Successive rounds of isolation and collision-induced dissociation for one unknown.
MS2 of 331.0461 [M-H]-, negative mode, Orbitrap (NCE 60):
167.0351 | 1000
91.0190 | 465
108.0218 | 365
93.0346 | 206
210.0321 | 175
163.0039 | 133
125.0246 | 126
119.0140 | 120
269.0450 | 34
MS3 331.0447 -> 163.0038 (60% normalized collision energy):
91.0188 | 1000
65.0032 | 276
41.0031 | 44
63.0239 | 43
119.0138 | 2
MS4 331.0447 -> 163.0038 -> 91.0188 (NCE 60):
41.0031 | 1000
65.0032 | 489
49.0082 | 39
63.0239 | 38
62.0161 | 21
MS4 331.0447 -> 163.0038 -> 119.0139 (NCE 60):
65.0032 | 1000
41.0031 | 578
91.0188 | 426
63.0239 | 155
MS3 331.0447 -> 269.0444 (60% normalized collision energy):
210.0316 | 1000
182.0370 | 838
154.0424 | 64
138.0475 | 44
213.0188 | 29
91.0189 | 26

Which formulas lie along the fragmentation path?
C16H11O8- -(C8H8O4)-> C8H3O4- -(C2O3)-> C6H3O-
C16H11O8- -(C8H8O4)-> C8H3O4- -(CO2)-> C7H3O2-
C16H11O8- -(CH2O3)-> C15H9O5-
Formula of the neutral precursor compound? C16H12O8. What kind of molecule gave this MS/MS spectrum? Benzenoids > Benzene and substituted derivatives > Benzophenones. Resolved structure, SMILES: COC(=O)c1cc(O)c(C(=O)c2c(O)cccc2C(=O)O)c(O)c1. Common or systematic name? 2-(2,6-dihydroxy-4-methoxycarbonylbenzoyl)-3-hydroxybenzoic acid.
